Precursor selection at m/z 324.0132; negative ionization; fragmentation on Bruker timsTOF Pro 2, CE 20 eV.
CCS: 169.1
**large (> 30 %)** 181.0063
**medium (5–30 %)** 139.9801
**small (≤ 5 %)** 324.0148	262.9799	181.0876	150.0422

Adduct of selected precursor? [M-H]-. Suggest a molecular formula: C12H9ClFN5OS. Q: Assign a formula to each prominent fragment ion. 181.0063 C5H3N5OS-, 150.0422 C5H4N5O-. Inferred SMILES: Cc1nn2c(SCc3cc(Cl)ccc3F)nnc2nc1O. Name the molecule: 3-{[(5-chloro-2-fluorophenyl)methyl]sulfanyl}-6-methyl-[1,2,4]triazolo[4,3-b][1,2,4]triazin-7-ol.
